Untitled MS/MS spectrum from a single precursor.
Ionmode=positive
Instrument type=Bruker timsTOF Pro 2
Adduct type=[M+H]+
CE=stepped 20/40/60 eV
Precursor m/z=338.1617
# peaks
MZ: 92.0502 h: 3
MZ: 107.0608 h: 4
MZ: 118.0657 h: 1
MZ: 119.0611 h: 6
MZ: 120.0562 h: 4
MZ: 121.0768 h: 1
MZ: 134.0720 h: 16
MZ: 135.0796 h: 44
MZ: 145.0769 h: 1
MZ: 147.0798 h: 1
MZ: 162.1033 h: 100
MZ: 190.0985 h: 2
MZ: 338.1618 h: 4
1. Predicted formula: C18H19N5O2
2. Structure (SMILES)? CC(C(=O)N1CC(=O)Nc2ccccc21)N1CCc2cncnc2C1
